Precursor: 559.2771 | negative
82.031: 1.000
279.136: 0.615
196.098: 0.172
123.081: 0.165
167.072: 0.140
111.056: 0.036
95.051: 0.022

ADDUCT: [2M-H]-
FORMULA: C14H20N2O4
GROUPS: carboxylic acid, amide
SMILES: Cc1conc1CNC(=O)CC1CCC(C(=O)O)CC1
NAME: 4-({[(4-methyl-1,2-oxazol-3-yl)methyl]carbamoyl}methyl)cyclohexane-1-carboxylic acid
INSTRUMENT: Bruker timsTOF Pro 2
COLLISION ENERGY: 60 eV
CCS: 230.7
